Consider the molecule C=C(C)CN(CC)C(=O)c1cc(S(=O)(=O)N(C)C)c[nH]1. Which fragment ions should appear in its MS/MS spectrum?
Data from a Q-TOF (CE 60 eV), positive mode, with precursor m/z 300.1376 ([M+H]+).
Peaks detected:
productMz = { 82.0660, 84.0811, 93.0210, 94.0290, 100.1124, 106.0660, 110.0242, 118.0661 };
RelativeIntensity = { 14, 43, 85, 21, 100, 15, 24, 17 };
label = ["C5H8N+", "C5H10N+", "C5H3NO+", "C5H4NO+", "C6H14N+", "C7H8N+", "", ""]
